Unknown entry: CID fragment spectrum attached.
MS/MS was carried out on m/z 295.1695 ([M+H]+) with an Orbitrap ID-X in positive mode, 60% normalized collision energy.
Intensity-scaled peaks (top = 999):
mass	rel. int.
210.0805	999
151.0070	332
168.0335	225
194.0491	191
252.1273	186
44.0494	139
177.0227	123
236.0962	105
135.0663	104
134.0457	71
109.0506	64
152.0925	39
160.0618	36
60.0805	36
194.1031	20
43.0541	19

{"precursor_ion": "C13H23N6S+", "fragments": "252.1273 C11H18N5S+; 236.0962 C10H14N5S+; 210.0805 C8H12N5S+; 194.0491 C7H8N5S+; 177.0227 C7H5N4S+; 160.0618 C7H6N5+; 60.0805 C3H10N+; 44.0494 C2H6N+", "formula": "C13H22N6S", "groups": "primary amine; thioether; pyrazole; pyrimidine", "smiles": "CCCNc1nc(SCCC)nc2c1cnn2CCN"}
